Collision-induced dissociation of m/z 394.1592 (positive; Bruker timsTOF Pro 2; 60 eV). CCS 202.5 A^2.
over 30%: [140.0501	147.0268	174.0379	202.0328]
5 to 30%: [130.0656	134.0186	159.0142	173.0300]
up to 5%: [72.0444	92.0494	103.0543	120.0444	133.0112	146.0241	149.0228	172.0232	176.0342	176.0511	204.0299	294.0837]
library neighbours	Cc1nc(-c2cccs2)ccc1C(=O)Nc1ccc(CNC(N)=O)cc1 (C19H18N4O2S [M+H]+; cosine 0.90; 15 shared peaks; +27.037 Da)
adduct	[M+H]+
formula	C22H23N3O2S
smiles	CCN(CC)C(=O)c1ccc(NC(=O)c2ccc(-c3cccs3)nc2C)cc1
name	N-[4-(diethylcarbamoyl)phenyl]-2-methyl-6-(thiophen-2-yl)pyridine-3-carboxamide
